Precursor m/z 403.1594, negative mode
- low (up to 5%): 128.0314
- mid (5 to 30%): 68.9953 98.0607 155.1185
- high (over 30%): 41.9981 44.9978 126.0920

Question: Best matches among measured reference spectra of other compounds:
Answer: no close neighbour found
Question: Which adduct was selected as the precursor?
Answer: [M+HCOO]-
Question: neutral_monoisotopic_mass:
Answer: 358.1617
Question: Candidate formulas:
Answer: C21H24ClFN2 (0.0 ppm), C14H32ClN2O2PS (+0.4 ppm), C16H21F3N4O2 (-1.3 ppm), C15H28F2O5S (-3.8 ppm); 35 CHNOPSFCl formulas within 5 ppm
Question: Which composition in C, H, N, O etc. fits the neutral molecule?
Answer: C16H21F3N4O2
Question: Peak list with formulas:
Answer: 155.1185 C8H15N2O-, 126.0920 C7H12NO-, 98.0607 C5H8NO-, 68.9953 CF3-, 41.9981 CNO-
Question: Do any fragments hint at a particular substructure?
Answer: 41.9981 = cyanate
Question: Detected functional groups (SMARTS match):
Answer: amide, urea, pyridine, trifluoromethyl
Question: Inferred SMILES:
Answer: O=C(NCc1cnccc1C(F)(F)F)NCC1(C(=O)NCC)CCC1
Question: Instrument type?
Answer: Orbitrap ID-X
Question: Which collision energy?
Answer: NCE 60%
